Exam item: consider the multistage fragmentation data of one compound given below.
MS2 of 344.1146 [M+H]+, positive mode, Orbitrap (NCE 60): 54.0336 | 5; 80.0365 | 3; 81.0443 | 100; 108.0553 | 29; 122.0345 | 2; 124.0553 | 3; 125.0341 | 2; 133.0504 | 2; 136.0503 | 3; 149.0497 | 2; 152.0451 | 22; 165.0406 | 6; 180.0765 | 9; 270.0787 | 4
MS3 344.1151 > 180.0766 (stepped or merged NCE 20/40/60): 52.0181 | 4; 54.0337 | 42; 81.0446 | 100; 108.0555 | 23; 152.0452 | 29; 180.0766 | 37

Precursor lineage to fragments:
C16H15FN5O3+ -(C8H5FN2O)-> C8H10N3O2+
formula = C16H14FN5O3
smiles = CCOC(=O)CNc1ncncc1-c1nc(-c2ccccc2F)no1
